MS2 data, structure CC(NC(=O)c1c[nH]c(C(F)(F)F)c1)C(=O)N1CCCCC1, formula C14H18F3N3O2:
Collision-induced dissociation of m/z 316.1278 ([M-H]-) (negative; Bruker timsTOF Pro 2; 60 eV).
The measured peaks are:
```
[203.045 2]
[161.009 11]
[159.018 6]
[134.023 83]
[133.015 100]
[114.017 9]
[94.009 3]
[74.003 8]
```
